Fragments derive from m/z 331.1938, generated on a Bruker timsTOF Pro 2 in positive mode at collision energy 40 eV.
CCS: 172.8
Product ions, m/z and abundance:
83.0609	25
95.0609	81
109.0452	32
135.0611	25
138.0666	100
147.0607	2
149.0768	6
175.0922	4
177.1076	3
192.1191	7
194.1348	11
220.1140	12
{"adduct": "[M+H]+", "neutral_mass": "330.1856", "fragments": "138.0666 C6H8N3O+; 109.0452 C7H6F+; 95.0609 C5H7N2+", "formula": "C18H23FN4O", "rdbe": "9", "smiles": "Cn1cc(CNC(=O)N2CCC(Cc3cccc(F)c3)CC2)cn1"}
